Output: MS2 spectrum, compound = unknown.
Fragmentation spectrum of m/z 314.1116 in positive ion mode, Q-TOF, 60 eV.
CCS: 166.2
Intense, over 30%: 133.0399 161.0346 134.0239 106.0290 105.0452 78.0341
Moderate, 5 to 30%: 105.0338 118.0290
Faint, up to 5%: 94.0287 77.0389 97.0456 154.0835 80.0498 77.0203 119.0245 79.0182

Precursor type [M+H]+; M(neutral) = 314.1116 - 1.0073 = 313.1043 Da.
Elemental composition C14H14F3N3O2 (+1.6 ppm, RDBE 8), picked from 46 formulas within 10 ppm.
MS2 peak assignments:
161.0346 C8H5N2O2+, loss of C6H10F3N
133.0399 C7H5N2O+, loss of C7H10F3NO
118.0290 C7H4NO+, loss of C7H11F3N2O
105.0452 C6H5N2+, loss of C8H10F3NO2
78.0341 C5H4N+, loss of C9H11F3N2O2
Parts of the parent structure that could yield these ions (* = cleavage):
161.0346 *C(=O)c1c[nH]nc1-c1ccoc1
133.0399 *c1c[nH]nc1-c1ccoc1
The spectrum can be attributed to 3-(furan-3-yl)-4-[3-methyl-3-(2,2,2-trifluoroethyl)azetidine-1-carbonyl]-1H-pyrazole, C14H14F3N3O2, CC1(CC(F)(F)F)CN(C(=O)c2c[nH]nc2-c2ccoc2)C1.
